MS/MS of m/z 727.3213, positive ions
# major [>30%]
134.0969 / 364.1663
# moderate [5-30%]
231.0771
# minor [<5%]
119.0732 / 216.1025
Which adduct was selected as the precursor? [2M+H]+
Candidate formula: C21H21N3O3
Best-matching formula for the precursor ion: C42H43N6O6+
Annotate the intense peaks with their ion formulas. 364.1663 C21H22N3O3+; 231.0771 C12H11N2O3+; 216.1025 C13H14NO2+; 134.0969 C9H12N+
Name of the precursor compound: 4-[1-(2-ethylphenyl)-5-oxopyrrolidine-3-carbonyl]-1,2,3,4-tetrahydroquinoxalin-2-one
Q: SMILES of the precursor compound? CCc1ccccc1N1CC(C(=O)N2CC(=O)Nc3ccccc32)CC1=O
Instrument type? Bruker timsTOF Pro 2
Energy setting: 40 eV
Collision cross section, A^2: 258.4
